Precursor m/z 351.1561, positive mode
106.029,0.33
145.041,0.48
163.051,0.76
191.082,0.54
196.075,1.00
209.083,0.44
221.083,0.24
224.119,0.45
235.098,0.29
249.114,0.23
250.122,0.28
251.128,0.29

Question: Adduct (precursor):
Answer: [M+H]+
Question: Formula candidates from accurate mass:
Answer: C18H18N6O2 (-0.9 ppm), C9H25F2N6O2PS (+6.5 ppm), C10H22F4N6OS (-6.8 ppm); 69 CHNOPSFCl formulas within 10 ppm
Question: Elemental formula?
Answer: C18H18N6O2
Question: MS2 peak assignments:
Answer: 209.083 C12H9N4+; 145.041 C8H5N2O+; 106.029 C6H4NO+
Question: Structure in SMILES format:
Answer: Cc1noc(-c2cccnc2NC2CCN(C(=O)c3ccncc3)C2)n1
Question: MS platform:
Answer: Bruker timsTOF Pro 2
Question: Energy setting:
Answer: 40 eV
Question: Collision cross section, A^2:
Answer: 183.3
